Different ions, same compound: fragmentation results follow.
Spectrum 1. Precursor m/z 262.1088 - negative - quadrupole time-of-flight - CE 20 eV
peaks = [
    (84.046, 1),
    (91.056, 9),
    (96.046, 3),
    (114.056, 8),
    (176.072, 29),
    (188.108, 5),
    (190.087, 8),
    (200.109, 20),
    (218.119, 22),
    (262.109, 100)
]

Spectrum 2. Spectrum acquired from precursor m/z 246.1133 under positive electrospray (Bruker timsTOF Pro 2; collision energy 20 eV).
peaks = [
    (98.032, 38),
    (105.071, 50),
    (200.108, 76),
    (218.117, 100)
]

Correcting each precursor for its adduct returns 263.1161 from 262.1088 as [M-H]-, 263.1166 from 246.1133 as [M+H-H2O]+.
FORMULA	C14H17NO4
FRAGMENTS	from the [M-H]- precursor, 218.119 C13H16NO2-; 200.109 C13H14NO-; 190.087 C11H12NO2-; 176.072 C10H10NO2-; 91.056 C7H7-
SMILES	O=C(O)c1cccc(CCNC(=O)C2CCCO2)c1
